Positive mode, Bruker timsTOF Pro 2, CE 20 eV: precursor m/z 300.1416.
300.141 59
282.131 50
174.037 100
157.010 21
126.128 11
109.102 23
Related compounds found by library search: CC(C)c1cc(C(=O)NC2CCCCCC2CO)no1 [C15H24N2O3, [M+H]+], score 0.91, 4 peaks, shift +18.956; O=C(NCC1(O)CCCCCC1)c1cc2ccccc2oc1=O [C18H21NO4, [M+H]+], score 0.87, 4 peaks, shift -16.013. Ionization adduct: [M+H]+. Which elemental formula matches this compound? C15H19F2NO3. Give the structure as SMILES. O=C(NC1CCCCCC1CO)c1cc(F)c(O)c(F)c1. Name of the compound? 3,5-difluoro-4-hydroxy-N-[2-(hydroxymethyl)cycloheptyl]benzamide.
